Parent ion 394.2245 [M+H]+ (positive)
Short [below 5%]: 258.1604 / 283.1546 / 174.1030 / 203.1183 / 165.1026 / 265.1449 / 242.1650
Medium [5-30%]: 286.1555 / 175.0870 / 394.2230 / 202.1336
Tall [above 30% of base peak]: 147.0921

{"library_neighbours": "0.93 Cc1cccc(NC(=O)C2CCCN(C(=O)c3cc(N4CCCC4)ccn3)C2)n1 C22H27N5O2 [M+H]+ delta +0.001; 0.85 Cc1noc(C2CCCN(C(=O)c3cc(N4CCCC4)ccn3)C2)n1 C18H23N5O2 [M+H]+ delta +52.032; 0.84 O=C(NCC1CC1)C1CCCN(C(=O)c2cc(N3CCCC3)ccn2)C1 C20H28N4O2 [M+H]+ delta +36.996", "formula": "C22H27N5O2", "fragments": "286.1555 C16H20N3O2+, 175.0870 C10H11N2O+, 147.0921 C9H11N2+", "rdbe": "12", "smiles": "Cc1ccc(NC(=O)C2CCCN(C(=O)c3cc(N4CCCC4)ccn3)C2)nc1", "name": "N-(5-methylpyridin-2-yl)-1-[4-(pyrrolidin-1-yl)pyridine-2-carbonyl]piperidine-3-carboxamide", "instrument": "Bruker timsTOF Pro 2", "collision_energy": "40 eV", "ccs": "204.3"}
